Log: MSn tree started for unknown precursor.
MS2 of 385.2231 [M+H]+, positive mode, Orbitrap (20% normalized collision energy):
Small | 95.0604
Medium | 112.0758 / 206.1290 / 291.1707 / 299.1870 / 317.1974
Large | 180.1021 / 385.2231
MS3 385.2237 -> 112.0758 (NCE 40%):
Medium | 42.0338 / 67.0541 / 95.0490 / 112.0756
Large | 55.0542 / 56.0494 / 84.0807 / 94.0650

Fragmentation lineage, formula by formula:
C21H29N4O3+ -(C15H19N3O2)-> C6H10NO+
{"formula": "C21H28N4O3", "smiles": "O=C(Nc1ccccn1)C1CCN(C(=O)C2CCN(C(=O)C3CC3)CC2)CC1"}
